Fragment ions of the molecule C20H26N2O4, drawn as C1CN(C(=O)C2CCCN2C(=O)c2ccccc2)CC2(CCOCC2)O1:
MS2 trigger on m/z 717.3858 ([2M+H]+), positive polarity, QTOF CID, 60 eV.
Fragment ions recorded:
174.0920(100%)
105.0335(46%)
175.0897(8%)
